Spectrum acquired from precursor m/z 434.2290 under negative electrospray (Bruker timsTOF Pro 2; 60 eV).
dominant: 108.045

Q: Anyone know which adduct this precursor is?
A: [M+HCOO]-
Q: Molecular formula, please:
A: C21H31N3O4
Q: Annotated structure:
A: C1COCCC12CC(NC(=O)N1CCC(Oc3ccncc3C)CC1)CCO2
